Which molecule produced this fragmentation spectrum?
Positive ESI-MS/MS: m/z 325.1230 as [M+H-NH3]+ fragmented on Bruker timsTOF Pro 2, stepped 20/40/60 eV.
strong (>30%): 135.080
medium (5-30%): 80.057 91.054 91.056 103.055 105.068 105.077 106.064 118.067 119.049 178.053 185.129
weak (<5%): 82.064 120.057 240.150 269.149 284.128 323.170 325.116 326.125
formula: C15H23N3O4S
smiles: COCc1ccc(CNC(=O)C2CCN(S(N)(=O)=O)CC2)cc1
